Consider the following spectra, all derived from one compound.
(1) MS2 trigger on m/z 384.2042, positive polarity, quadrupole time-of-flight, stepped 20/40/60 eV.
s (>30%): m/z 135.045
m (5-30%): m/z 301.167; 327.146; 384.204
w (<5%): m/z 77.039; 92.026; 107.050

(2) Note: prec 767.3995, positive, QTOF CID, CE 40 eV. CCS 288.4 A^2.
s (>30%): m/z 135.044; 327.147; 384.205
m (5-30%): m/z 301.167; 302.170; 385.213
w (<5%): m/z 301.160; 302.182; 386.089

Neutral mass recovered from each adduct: 383.1969 from 384.2042 as [M+H]+, 383.1961 from 767.3995 as [2M+H]+.
- Provide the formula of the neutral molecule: C20H25N5O3
- Which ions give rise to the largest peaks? from the [M+H]+ precursor, 327.146 C17H19N4O3+; 301.167 C16H21N4O2+; 135.045 C8H7O2+; 107.050 C7H7O+; 77.039 C6H5+
- Best-matching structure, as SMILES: C1CC1NC(=O)N1CCCC(c2n[nH]cc2NC(=O)c2ccc(OC)cc2)C1
